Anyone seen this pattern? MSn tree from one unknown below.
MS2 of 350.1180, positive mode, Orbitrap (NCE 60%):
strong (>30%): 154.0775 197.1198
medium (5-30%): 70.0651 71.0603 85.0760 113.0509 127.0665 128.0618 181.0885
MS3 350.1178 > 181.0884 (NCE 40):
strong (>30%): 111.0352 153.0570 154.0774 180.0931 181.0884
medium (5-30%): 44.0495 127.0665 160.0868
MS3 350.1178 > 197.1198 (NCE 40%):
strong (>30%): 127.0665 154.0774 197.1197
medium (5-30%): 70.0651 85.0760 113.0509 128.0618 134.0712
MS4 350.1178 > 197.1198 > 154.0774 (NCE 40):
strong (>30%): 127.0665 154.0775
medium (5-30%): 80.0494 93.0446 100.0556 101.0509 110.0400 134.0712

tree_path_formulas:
C16H18ClFN5O+ -(C8H8ClNO)-> C8H10FN4+
C16H18ClFN5O+ -(C7H4ClNO)-> C9H14FN4+ -(C2H5N)-> C7H9FN3+
Precursor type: [M+H]+. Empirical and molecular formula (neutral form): C16H17ClFN5O. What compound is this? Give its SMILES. Cc1ncnc(N2CCN(C(=O)Nc3ccccc3Cl)CC2)c1F. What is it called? N-(2-Chlorophenyl)-4-(5-fluoro-6-methylpyrimidin-4-yl)piperazine-1-carboxamide.
